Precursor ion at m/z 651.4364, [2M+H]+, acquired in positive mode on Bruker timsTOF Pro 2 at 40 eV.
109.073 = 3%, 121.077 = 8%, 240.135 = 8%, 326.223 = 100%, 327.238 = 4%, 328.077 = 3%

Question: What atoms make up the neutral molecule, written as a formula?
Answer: C20H27N3O
Question: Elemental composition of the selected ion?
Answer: C40H55N6O2+
Question: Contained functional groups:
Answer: amide; pyrimidine
Question: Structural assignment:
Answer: CC12CC3CC(C)(C1)CC(C(=O)N1CCc4ncncc4C1)(C3)C2
Question: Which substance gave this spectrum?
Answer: 6-(3,5-dimethyladamantane-1-carbonyl)-5H,6H,7H,8H-pyrido[4,3-d]pyrimidine
